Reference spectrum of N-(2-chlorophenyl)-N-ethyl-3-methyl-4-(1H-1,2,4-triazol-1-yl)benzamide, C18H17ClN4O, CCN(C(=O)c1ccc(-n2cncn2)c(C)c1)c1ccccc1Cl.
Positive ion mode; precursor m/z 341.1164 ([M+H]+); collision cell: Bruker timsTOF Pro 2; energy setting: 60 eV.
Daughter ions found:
major (> 30 %) at m/z 131.061 / 159.080.
moderate (5–30 %) at m/z 89.039 [C7H5+] / 90.047 [C7H6+] / 104.051 [C7H6N+] / 126.011 [C6H5ClN+] / 218.037 / 250.098.
